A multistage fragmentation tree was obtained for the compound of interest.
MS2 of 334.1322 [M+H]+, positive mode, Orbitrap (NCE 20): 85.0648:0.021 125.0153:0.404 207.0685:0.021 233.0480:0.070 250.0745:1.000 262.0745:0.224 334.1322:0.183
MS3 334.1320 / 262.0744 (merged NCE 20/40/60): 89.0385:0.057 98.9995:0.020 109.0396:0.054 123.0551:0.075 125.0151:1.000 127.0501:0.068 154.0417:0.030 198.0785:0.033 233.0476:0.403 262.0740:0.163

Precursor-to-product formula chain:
C17H21ClN3O2+, minus C4H8O gives C13H13ClN3O+
Neutral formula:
C17H20ClN3O2
Tentative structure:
Cc1cc(C(=O)NCc2ccccc2Cl)n(C2CCOCC2)n1
